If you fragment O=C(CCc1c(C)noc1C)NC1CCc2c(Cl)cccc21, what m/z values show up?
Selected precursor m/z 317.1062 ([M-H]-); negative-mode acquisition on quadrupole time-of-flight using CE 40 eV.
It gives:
>30%	83.051 [C5H7O-]; 149.016 [C9H6Cl-]
5-30%	97.067 [C6H9O-]; 106.065 [C7H8N-]; 108.046 [C6H6NO-]; 124.077 [C7H10NO-]; 167.085; 172.075 [C11H10NO-]
<5%	66.034 [C4H4N-]; 96.046 [C5H6NO-]; 125.072 [C6H9N2O-]; 138.053
